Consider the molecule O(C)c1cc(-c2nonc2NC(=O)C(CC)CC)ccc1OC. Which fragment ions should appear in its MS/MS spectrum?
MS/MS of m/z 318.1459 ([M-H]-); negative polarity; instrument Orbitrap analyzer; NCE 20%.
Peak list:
m/z (Th);norm. int.;Annotation
41.9980;100;CNO-
139.0869;20;
155.0817;41;
318.1448;67;C16H20N3O4-
